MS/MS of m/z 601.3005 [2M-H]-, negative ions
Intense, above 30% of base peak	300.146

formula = C15H19N5O2
instrument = Bruker timsTOF Pro 2
collision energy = 20 eV
ccs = 234.7
